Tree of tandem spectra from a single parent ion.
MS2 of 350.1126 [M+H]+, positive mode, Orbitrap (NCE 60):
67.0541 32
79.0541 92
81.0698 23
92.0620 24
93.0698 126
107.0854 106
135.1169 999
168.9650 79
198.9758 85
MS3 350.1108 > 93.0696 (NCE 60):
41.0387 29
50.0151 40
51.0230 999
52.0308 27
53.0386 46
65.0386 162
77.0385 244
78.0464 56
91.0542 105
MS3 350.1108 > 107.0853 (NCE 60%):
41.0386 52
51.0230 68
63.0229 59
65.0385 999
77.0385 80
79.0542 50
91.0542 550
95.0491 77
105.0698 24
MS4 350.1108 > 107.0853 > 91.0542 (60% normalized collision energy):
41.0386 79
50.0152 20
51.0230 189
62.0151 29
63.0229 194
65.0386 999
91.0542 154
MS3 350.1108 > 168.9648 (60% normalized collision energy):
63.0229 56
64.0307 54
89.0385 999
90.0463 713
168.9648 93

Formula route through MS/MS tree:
C18H25BrNO+ -(C11H16BrNO)-> C7H9+
C18H25BrNO+ -(C10H14BrNO)-> C8H11+ -(CH4)-> C7H7+
C18H25BrNO+ -(C11H19NO)-> C7H6Br+
formula: C18H24BrNO
smiles: C1C2CC3CC1CC(NCc1cc(Br)ccc1OC)(C2)C3
name: ABMA
